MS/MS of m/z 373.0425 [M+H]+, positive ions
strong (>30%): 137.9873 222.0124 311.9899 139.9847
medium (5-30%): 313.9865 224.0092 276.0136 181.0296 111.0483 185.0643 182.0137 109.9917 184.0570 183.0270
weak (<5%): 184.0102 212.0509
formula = C15H14ClFN2O4S
fragments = 311.9899 C13H8ClFNO3S+, 276.0136 C13H7FNO3S+
smiles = c1cc(NS(=O)(=O)c2cc(C(=O)NCCO)ccc2Cl)ccc1F
name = 4-chloro-3-[(4-fluorophenyl)sulfamoyl]-N-(2-hydroxyethyl)benzamide
instrument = Bruker timsTOF Pro 2
collision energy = 40 eV
ccs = 183.3
